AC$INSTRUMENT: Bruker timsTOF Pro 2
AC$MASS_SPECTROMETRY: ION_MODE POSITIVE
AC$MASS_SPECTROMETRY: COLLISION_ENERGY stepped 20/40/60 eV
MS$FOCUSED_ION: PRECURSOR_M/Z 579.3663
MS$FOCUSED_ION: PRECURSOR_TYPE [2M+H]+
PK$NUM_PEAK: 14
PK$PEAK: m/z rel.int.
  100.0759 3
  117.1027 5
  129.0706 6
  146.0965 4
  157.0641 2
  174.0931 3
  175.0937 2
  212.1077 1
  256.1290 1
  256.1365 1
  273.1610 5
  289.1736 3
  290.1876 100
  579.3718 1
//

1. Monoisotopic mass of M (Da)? 289.1790
2. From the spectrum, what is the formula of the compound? C16H23N3O2
3. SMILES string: NCC1CN(C(=O)Cc2cccc3c2CCNC3)CCO1
